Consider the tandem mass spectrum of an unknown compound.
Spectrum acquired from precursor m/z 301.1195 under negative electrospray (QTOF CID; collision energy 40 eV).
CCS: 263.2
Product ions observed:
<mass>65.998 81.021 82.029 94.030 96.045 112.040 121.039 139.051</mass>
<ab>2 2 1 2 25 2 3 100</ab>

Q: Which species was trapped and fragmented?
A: [M-H]-
Q: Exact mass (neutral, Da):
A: 302.1267
Q: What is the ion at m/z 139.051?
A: C6H7N2O2-
Q: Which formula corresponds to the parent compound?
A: C16H18N2O4
Q: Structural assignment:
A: Cc1noc(C)c1C(=O)NCC(C)(C(=O)O)c1ccccc1
